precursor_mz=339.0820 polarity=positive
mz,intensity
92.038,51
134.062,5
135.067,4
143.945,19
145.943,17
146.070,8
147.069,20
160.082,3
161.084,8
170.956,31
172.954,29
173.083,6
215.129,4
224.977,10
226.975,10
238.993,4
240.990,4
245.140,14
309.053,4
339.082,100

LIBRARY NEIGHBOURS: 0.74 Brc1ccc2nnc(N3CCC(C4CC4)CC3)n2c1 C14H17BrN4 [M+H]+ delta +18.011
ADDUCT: [M+H]+
FORMULA: C14H19BrN4O
SMILES: COCC1(C)CCN(c2nnc3ccc(Br)cn23)CC1
INSTRUMENT: Bruker timsTOF Pro 2
COLLISION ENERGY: stepped 20/40/60 eV
CCS: 173.0
